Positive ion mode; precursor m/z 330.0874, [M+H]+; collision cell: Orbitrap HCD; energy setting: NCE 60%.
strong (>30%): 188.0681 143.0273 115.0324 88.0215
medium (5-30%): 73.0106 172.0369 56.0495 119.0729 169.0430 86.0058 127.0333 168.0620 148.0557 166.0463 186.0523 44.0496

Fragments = 188.0681 C9H9F3N+; 172.0369 C8H5F3N+; 143.0273 C5H7N2OS+; 115.0324 C4H7N2S+; 56.0495 C3H6N+
Formula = C14H14F3N3OS
Rdbe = 8
Groups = aniline nitrogen; thioether; benzene ring; piperazine; trifluoromethyl
Smiles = O=C1CSC(N2CCN(c3cccc(C(F)(F)F)c3)CC2)=N1
